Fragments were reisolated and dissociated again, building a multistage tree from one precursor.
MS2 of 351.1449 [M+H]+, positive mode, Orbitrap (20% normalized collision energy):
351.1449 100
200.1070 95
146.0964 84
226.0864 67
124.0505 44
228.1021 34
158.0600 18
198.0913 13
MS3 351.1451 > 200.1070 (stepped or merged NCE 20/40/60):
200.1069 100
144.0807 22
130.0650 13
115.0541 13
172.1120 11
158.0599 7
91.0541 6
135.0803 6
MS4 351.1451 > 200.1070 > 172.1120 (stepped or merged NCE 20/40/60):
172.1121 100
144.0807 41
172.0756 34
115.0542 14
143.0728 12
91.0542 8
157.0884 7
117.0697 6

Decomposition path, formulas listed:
C19H19N4O3+ -(C6H5N3O2)-> C13H14NO+ -(CO)-> C12H14N+
{"formula": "C19H18N4O3", "smiles": "Cc1nc(-c2noc(C3CC(=O)N(c4ccc5c(c4)CCC5)C3)n2)co1"}
